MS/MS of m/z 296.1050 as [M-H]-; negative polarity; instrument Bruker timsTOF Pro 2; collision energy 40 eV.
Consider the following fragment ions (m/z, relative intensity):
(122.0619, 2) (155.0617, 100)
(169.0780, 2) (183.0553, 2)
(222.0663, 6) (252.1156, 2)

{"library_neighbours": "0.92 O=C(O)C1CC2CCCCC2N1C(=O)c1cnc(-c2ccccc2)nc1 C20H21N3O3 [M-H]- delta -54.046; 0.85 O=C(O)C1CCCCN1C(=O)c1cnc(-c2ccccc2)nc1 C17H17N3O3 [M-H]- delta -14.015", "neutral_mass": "297.1113", "formula": "C16H15N3O3", "fragments": "222.0663 C13H8N3O-, 155.0617 C10H7N2-", "smiles": "O=C(O)C1CCCN1C(=O)c1cnc(-c2ccccc2)nc1"}
